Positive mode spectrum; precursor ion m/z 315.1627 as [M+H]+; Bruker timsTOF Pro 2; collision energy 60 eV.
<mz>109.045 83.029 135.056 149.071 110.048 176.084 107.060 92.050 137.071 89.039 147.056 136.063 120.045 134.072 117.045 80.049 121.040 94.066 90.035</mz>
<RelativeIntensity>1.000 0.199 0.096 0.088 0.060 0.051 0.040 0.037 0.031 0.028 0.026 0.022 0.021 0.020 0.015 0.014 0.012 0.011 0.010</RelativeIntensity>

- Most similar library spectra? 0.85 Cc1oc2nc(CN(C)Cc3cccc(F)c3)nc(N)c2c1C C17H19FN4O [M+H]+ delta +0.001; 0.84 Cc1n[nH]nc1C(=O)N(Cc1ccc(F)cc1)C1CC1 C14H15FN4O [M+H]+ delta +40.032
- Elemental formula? C17H19FN4O
- Fragment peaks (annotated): 176.084 C9H10N3O+, 149.071 C8H9N2O+, 109.045 C7H6F+
- Characteristic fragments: 109.045 = fluorobenzyl
- Annotation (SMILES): Cc1oc2nc(CN(C)Cc3ccc(F)cc3)nc(N)c2c1C
